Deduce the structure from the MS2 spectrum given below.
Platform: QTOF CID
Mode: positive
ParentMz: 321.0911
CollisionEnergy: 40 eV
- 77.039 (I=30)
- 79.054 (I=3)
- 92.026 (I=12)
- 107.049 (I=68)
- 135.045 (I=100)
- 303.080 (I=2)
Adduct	[M+H]+
Formula	C15H16N2O4S
Smiles	CCc1nc(NC(=O)c2cccc(OC)c2)sc1C(=O)OC
Name	methyl 4-ethyl-2-(3-methoxybenzamido)-1,3-thiazole-5-carboxylate
